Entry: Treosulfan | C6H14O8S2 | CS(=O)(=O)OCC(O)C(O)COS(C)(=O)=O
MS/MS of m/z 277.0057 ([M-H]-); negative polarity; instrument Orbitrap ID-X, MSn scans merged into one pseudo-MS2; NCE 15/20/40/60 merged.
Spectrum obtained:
        Mass    rel_int %
     79.9572         95.7
     94.9806        100.0
    123.0086          4.0
    124.0164         10.7
    187.9781         14.0
